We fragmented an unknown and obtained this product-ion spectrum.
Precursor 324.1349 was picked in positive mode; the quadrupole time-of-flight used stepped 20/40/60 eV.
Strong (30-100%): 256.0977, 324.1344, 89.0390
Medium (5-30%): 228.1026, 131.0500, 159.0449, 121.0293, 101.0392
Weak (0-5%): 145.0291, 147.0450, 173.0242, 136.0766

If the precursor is [M+H]+, then M = 324.1349 - 1.0073 = 323.1276 Da.
Entry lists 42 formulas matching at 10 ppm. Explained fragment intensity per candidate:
C11H17N9OS -0.2 ppm, 100%
C18H17N3O3 +2.0 ppm, 100%
C13H18ClN7O +4.6 ppm, 100%
C12H18N7O2P +5.1 ppm, 100%
Result: C18H17N3O3 (+2.0 ppm, RDBE 12). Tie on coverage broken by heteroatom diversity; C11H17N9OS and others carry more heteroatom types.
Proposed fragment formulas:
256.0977 C15H14NO3+, loss of C3H4N2
228.1026 C14H14NO2+, loss of C4H4N2O
173.0242 C10H5O3+, loss of C8H13N3
147.0450 C9H7O2+, loss of C9H11N3O
145.0291 C9H5O2+, loss of C9H13N3O
131.0500 C9H7O+, loss of C9H11N3O2
101.0392 C8H5+, loss of C10H13N3O3
Suggested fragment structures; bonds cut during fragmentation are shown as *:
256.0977 *C1CCCN(C(=O)c2cc(=O)c3ccccc3o2)C1
173.0242 *C(=O)c1cc(=O)c2ccccc2o1
147.0450 *c1cc(=O)c2ccccc2o1
145.0291 *c1cc(=O)c2ccccc2o1
So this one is 2-[3-(1H-pyrazol-1-yl)piperidine-1-carbonyl]-4H-chromen-4-one, C18H17N3O3, with SMILES C1(n2cccn2)CCCN(C(=O)c2cc(=O)c3ccccc3o2)C1.
